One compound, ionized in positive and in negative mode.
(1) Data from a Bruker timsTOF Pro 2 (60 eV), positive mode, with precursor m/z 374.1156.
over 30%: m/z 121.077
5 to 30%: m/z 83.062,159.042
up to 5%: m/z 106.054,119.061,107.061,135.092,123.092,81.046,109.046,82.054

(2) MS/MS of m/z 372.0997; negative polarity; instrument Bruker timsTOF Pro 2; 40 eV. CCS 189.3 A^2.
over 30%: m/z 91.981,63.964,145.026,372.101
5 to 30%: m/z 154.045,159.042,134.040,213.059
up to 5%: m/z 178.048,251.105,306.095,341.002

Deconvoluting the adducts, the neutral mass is 373.1083 from 374.1156 as [M+H]+, 373.1070 from 372.0997 as [M-H]-.
1. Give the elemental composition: C16H18F3N3O2S
2. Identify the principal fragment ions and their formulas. from the [M+H]+ precursor, 159.042 C8H6F3+; 83.062 C4H7N2+
3. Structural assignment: O=S(=O)(Cc1ccccc1C(F)(F)F)NCC1CCn2ccnc2C1
